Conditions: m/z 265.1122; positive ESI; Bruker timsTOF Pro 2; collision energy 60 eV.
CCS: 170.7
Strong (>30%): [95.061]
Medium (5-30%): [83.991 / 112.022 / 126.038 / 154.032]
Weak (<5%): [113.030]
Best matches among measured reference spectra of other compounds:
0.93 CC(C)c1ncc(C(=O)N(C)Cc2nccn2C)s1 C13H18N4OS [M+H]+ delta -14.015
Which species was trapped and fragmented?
[M+H]+
Formulas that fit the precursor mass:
C12H16N4OS (+1.7 ppm), C11H21ClN2OS (-5.3 ppm), C11H20O5S (+6.7 ppm), C8H16N4O6 (-7.8 ppm), C14H14F2N2O (-9.5 ppm); 19 CHNOPSFCl formulas within 10 ppm
Molecular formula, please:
C12H16N4OS
Double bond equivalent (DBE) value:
7
Write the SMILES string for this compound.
CC(C)c1nc(C(=O)NCc2cnn(C)c2)cs1
